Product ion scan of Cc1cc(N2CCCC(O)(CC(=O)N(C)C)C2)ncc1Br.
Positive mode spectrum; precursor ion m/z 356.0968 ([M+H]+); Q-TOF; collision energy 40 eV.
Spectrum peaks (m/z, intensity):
186.9870;4 | 198.9871;21 | 264.9976;3 | 265.0342;100 | 293.0296;7 | 338.0873;4
